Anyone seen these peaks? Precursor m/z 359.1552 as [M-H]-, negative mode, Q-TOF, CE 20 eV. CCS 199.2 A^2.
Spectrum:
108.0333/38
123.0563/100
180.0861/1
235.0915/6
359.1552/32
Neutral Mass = 360.1620
Formula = C18H24N4O2S
Fragments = 235.0915 C12H15N2OS-, 123.0563 C6H7N2O-, 108.0333 C5H4N2O-
Smiles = COc1ccc(NC(=O)N2CCCC(c3nc(C(C)C)cs3)C2)cn1
Name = N-(6-methoxypyridin-3-yl)-3-[4-(propan-2-yl)-1,3-thiazol-2-yl]piperidine-1-carboxamide
